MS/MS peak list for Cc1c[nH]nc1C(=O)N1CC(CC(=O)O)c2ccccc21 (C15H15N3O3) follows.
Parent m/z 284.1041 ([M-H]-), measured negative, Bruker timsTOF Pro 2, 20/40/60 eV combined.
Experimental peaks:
M/Z	intensity	ion
81.046	0.10	C4H5N2-
116.051	0.04	C8H6N-
123.057	0.04	C6H7N2O-
130.066	0.18	C9H8N-
132.082	0.07	C9H10N-
210.104	0.03	C13H12N3-
222.104	0.05	C14H12N3-
240.115	1.00	C14H14N3O-
284.104	0.75	C15H14N3O3-
